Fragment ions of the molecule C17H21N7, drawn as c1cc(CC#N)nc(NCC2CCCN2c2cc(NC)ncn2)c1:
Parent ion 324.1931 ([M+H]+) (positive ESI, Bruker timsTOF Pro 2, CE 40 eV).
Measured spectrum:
strong (over 30%): [191.1296 [C10H15N4+]]
medium (5 to 30%): [137.0828 [C6H9N4+], 163.0982 [C8H11N4+], 81.0447 [C4H5N2+]]
weak (up to 5%): [200.1181 [C12H14N3+], 146.0719 [C8H8N3+], 150.0903 [C7H10N4+], 280.1561 [C16H18N5+], 149.0827 [C7H9N4+]]
CCS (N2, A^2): 175.7
